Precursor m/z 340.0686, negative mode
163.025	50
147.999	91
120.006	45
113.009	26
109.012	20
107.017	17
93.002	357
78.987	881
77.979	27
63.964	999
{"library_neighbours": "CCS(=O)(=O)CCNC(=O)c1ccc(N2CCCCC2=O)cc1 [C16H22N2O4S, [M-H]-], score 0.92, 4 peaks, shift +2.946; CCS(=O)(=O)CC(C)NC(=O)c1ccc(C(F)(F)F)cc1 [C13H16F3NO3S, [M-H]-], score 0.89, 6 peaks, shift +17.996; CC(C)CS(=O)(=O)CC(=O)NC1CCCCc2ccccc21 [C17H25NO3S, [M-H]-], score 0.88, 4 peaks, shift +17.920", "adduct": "[M-H]-", "neutral_mass": "341.0756", "candidate_formulas": "C11H16FNO10 (+0.2 ppm), C15H19NO4S2 (+1.0 ppm), C12H15ClF3N3O3 (+1.4 ppm), C10H14F3N5O3S (-3.1 ppm); 88 CHNOPSFCl formulas within 10 ppm", "formula": "C15H19NO4S2", "smiles": "CCS(=O)(=O)CC(C)NC(=O)c1ccc(-c2ccc(C)o2)s1", "instrument": "Bruker timsTOF Pro 2", "collision_energy": "60 eV", "ccs": "184.8"}
